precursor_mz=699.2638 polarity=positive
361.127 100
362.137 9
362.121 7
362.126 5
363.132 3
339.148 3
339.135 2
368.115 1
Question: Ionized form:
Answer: [2M+Na]+
Question: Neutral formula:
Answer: C18H18N4O3
Question: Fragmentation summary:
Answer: 361.127 C18H18N4NaO3+
Question: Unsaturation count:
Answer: 12
Question: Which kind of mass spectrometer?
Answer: Bruker timsTOF Pro 2
Question: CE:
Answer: 40 eV
Question: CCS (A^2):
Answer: 254.3
